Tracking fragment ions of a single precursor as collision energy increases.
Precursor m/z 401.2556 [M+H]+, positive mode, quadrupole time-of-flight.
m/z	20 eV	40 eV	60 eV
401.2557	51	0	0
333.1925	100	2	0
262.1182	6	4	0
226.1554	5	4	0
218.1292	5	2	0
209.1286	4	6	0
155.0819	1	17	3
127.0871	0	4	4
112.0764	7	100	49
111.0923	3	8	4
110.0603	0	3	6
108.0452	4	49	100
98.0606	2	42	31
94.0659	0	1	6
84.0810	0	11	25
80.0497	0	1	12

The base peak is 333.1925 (C17H25N4O3+) when the collision energy is low and 108.0452 (C6H6NO+) when it is high.
{"fragments": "333.1925 C17H25N4O3+, 155.0819 C7H11N2O2+, 112.0764 C6H10NO+, 108.0452 C6H6NO+, 98.0606 C5H8NO+, 84.0810 C5H10N+, 80.0497 C5H6N+", "formula": "C22H32N4O3", "smiles": "C1CCC(Oc2ccc(CNC(=O)C3CCN(C(=O)N4CCCC4)CC3)cn2)C1"}
